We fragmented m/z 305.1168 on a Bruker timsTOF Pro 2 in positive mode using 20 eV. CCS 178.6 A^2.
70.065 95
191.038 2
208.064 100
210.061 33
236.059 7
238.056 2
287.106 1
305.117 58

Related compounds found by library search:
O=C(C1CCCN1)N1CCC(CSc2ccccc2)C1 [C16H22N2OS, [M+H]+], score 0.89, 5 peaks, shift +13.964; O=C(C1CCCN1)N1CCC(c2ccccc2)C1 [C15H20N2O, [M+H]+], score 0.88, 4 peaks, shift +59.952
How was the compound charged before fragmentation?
[M+H]+
From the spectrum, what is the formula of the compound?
C15H17ClN4O
Which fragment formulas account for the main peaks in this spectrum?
236.059 C11H11ClN3O+, 208.064 C10H11ClN3+, 70.065 C4H8N+
What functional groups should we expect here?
amide, secondary amine, benzene ring, pyrrolidine, pyrazole, aryl chloride
Structure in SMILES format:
Cc1c(NC(=O)C2CCCN2)cnn1-c1cccc(Cl)c1
Best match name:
N-[1-(3-chlorophenyl)-5-methyl-1H-pyrazol-4-yl]pyrrolidine-2-carboxamide
